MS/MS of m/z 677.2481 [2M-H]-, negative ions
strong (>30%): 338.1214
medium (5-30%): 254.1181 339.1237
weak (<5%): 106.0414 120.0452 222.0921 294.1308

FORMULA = C17H19F2NO4
SMILES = COc1cc(C(=O)O)ccc1CCNC(=O)C1CC2(C1)CC2(F)F
INSTRUMENT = Bruker timsTOF Pro 2
COLLISION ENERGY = 20/40/60 eV combined
CCS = 265.7
